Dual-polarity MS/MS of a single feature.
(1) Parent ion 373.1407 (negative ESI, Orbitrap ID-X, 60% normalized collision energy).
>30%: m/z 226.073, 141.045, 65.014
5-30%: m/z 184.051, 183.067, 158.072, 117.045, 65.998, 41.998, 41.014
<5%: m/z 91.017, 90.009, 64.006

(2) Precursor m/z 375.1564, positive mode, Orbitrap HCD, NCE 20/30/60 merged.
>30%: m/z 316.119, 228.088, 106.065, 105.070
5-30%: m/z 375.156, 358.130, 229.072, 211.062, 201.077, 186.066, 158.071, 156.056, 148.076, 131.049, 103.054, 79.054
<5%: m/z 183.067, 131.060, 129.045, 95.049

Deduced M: 374.1480 from 373.1407 as [M-H]-, 374.1491 from 375.1564 as [M+H]+.
1. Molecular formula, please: C20H18N6O2
2. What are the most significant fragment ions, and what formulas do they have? from the [M-H]- precursor, 226.073 C11H8N5O-, 183.067 C10H7N4-, 65.998 C3NO-, 65.014 C3HN2-, 41.998 CNO-
3. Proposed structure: NC(=O)CC(Nc1nc2c(cnn2-c2ccccc2)c(=O)[nH]1)c1ccccc1
